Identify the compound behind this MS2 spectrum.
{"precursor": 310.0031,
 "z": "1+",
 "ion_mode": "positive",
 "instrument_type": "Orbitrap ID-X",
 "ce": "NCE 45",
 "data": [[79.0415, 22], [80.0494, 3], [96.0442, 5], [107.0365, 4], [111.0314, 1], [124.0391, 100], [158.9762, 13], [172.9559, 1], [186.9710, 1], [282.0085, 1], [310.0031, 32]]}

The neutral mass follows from [M+H]+ as 310.0031 - 1.0073 = 308.9958 Da.
Within 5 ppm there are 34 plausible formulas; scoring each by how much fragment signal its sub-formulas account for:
C13H9ClNO4P +0.2 ppm, 100%
C14H9Cl2NO3 -0.4 ppm, 100%
C6H8F4N3O3PS -0.6 ppm, 100%
C7H8ClF4N3O2S -1.2 ppm, 100%
C8H6F2N3O6P -1.3 ppm, 100%
Tie-break: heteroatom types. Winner C14H9Cl2NO3 (-0.4 ppm, RDBE 10); runner-up C13H9ClNO4P needs more element kinds.
Reading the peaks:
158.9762 C7H5Cl2+, loss of C7H5NO3
124.0391 C6H6NO2+, loss of C8H4Cl2O
107.0365 C6H5NO+, loss of C8H5Cl2O2
96.0442 C5H6NO+, loss of C9H4Cl2O2
79.0415 C5H5N+, loss of C9H5Cl2O3
Bond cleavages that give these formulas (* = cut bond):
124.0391 *OC(=O)c1ccncc1
107.0365 *C(=O)c1ccncc1
79.0415 *c1ccncc1
Assigned: 2-(3,4-dichlorophenyl)-2-oxoethyl isonicotinate / C14H9Cl2NO3 / O=C(COC(=O)c1ccncc1)c1ccc(Cl)c(Cl)c1
